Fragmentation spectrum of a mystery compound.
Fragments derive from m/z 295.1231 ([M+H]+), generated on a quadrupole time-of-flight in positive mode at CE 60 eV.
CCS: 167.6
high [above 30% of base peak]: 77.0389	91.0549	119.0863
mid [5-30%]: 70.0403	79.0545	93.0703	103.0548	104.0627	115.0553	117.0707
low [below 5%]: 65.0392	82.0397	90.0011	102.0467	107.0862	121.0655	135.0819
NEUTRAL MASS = 294.1150
PRECURSOR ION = C13H19N4O2S+
FRAGMENTS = 119.0863 C9H11+; 117.0707 C9H9+; 104.0627 C8H8+; 103.0548 C8H7+; 77.0389 C6H5+
DIAGNOSTIC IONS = 77.0389 = phenyl
FORMULA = C13H18N4O2S
RDBE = 7
GROUPS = sulfonamide, benzene ring
SMILES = Cc1cc(C)c(S(=O)(=O)NCCn2cncn2)c(C)c1
NAME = 2,4,6-trimethyl-N-[2-(1H-1,2,4-triazol-1-yl)ethyl]benzene-1-sulfonamide
